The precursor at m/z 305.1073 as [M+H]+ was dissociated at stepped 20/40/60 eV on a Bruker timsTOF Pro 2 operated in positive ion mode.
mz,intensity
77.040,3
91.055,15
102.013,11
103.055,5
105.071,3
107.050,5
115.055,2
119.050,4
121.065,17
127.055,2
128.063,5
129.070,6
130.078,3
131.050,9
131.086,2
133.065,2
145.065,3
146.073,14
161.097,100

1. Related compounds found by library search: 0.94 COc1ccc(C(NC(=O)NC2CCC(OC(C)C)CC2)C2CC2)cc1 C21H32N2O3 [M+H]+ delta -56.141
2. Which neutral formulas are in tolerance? C12H10F2N8 (+1.2 ppm), C14H16N4O2S (+2.1 ppm), C12H23Cl2FO3 (-2.6 ppm), C19H13FN2O (-3.8 ppm), C13H18ClF5 (-5.6 ppm); 51 CHNOPSFCl formulas within 10 ppm
3. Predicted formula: C14H16N4O2S
4. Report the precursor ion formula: C14H17N4O2S+
5. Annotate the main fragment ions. 161.097 C11H13O+; 121.065 C8H9O+; 91.055 C7H7+
6. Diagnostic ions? 91.055 = benzyl/tropylium
7. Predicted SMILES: COc1ccc(C(NC(=O)Nc2cnns2)C2CC2)cc1
